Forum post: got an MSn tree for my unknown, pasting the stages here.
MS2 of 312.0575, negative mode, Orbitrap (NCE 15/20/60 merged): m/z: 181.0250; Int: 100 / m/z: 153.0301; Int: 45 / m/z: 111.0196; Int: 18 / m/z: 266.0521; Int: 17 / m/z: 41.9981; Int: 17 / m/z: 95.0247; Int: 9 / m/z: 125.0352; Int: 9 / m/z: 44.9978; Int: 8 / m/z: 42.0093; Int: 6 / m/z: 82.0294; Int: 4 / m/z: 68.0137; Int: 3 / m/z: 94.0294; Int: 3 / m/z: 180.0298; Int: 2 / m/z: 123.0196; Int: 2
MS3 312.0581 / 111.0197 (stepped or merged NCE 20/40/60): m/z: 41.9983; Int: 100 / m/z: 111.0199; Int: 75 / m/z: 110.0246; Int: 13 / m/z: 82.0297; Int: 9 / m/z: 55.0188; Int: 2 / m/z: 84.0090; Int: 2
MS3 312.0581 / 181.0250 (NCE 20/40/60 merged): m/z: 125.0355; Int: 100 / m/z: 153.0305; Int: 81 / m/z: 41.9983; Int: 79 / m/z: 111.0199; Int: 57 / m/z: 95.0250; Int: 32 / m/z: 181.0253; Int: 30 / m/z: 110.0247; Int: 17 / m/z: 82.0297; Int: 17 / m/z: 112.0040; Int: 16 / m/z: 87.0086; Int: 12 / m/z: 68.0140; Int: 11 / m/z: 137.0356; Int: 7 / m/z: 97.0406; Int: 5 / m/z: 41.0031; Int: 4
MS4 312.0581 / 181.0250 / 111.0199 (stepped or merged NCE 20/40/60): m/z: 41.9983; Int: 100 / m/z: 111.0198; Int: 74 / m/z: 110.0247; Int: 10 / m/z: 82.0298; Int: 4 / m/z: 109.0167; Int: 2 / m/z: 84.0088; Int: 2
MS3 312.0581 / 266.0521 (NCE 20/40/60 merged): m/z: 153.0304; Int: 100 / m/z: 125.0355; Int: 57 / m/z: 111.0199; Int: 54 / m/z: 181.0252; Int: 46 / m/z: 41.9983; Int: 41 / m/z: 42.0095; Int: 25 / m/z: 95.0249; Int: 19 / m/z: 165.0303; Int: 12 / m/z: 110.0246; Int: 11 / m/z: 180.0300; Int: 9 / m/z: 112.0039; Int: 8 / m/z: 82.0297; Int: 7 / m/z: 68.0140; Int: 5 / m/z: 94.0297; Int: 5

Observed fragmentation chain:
C10H10N5O7-, minus C6H7N3O5 gives C4H3N2O2-
C10H10N5O7-, minus C3H5N3O3 gives C7H5N2O4-, minus C3H2O2 gives C4H3N2O2-
C10H10N5O7-, minus CH2O2 gives C9H8N5O5-
ADDUCT: [M+HCOO]-
FORMULA: C9H9N5O5
SMILES: [N-]=[N+]=NC1(CO)OC2C(Oc3nc(=O)ccn32)C1O
